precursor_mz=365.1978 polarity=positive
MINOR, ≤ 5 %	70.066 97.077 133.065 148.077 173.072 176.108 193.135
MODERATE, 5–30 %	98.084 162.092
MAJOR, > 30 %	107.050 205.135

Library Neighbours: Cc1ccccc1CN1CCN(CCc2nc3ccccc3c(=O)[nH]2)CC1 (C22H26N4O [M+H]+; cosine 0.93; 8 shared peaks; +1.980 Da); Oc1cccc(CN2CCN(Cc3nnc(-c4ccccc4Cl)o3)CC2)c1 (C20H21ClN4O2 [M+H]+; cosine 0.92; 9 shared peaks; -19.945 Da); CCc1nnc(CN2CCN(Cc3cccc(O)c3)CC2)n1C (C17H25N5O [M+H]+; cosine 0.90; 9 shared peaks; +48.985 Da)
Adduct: [M+H]+
Formula: C21H24N4O2
Fragments: 205.135 C12H17N2O+; 162.092 C10H12NO+; 107.050 C7H7O+
Smiles: C(CN1CCN(Cc2cccc(O)c2)CC1)c1nc2ccccc2c(=O)[nH]1
Instrument: Bruker timsTOF Pro 2
Collision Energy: 40 eV
Ccs: 193.7
